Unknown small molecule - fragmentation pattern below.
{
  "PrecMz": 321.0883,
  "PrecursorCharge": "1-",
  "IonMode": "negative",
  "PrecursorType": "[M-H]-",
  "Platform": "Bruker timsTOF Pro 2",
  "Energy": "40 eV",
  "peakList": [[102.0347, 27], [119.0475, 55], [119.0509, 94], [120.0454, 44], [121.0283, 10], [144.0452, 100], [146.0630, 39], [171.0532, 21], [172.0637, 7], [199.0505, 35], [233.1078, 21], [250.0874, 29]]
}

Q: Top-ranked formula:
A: C18H14N2O4
Q: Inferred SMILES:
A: O=C(O)c1cccc(C(=O)NCc2coc(-c3ccccc3)n2)c1
